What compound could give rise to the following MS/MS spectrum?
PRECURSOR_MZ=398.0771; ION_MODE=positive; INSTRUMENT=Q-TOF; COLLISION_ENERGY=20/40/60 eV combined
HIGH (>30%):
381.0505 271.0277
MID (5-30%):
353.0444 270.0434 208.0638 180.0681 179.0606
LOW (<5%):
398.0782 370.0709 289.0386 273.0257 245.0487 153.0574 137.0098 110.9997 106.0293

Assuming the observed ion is [M+H]+, M is 398.0771 - 1.0073 = 397.0698 Da.
Accurate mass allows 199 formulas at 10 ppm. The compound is C17H12ClN7O3 (+2.0 ppm, 15 rings plus double bonds).
Fragments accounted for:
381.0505 C17H10ClN6O3+, loss of ammonia (H3N)
271.0277 C14H8ClN2O2+, loss of C3H5N5O
270.0434 C14H9ClN3O+, loss of C3H4N4O2
180.0681 C12H8N2+, loss of C5H5ClN5O3
179.0606 C12H7N2+, loss of C5H6ClN5O3
Fragmentation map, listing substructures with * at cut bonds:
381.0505 *C(=O)c1[nH]nnc1NC(=O)c1cc(-c2ccco2)n(-c2cccc(Cl)c2)n1
271.0277 *C(=O)c1cc(-c2ccco2)n(-c2cccc(Cl)c2)n1
Hence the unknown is NC(=O)c1[nH]nnc1NC(=O)c1cc(-c2ccco2)n(-c2cccc(Cl)c2)n1, corresponding to C17H12ClN7O3.
